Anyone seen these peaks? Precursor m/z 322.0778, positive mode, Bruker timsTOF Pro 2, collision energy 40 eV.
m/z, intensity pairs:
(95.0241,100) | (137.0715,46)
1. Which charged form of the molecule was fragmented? [M+H]+
2. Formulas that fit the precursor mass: C15H16ClN3OS (+0.8 ppm), C10H16N3O7P (-6.4 ppm), C9H16Cl2F3N5 (-9.2 ppm); 73 CHNOPSFCl formulas within 10 ppm
3. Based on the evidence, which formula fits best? C15H16ClN3OS
4. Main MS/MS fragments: 137.0715 C7H9N2O+; 95.0241 C4H3N2O+
5. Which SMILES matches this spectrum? CC(C)n1ccc(C(=O)N2CCSc3ccc(Cl)cc32)n1
